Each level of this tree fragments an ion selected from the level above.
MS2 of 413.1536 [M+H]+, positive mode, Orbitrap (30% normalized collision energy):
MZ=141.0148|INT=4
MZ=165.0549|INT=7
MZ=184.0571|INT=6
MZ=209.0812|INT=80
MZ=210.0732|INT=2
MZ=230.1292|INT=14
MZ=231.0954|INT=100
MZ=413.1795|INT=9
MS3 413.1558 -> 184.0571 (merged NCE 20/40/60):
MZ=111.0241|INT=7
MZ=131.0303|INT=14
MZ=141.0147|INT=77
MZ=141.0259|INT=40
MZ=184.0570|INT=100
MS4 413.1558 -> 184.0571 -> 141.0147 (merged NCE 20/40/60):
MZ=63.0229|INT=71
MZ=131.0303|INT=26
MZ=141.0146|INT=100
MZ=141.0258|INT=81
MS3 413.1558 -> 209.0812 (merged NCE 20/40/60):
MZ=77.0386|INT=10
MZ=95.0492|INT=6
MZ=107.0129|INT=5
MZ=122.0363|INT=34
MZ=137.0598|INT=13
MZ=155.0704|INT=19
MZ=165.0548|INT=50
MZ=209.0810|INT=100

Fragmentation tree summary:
C22H25N2O4S+ -(C11H12N2S)-> C11H13O4+
FORMULA: C22H24N2O4S
SMILES: COc1cc(OC)cc(C(=O)OCCSc2nc(C)c3cc(C)c(C)cc3n2)c1
NAME: 2-[(4,6,7-trimethyl-2-quinazolinyl)sulfanyl]ethyl 3,5-dimethoxybenzoate
